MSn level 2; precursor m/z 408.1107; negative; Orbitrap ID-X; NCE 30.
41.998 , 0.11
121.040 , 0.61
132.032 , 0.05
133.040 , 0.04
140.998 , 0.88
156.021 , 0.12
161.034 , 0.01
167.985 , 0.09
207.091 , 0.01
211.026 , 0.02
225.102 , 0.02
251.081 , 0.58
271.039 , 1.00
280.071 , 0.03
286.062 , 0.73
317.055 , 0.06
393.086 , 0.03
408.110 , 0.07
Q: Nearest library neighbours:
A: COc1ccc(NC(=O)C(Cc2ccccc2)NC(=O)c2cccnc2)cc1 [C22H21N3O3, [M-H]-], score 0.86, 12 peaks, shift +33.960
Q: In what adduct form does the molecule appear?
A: [M-H]-
Q: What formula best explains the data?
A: C22H20ClN3O3
Q: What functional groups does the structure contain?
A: amide, methoxy, benzene ring, pyridine, aryl chloride
Q: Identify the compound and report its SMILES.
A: COc1ccc(NC(=O)C(Cc2ccccc2)NC(=O)c2cccnc2)cc1Cl
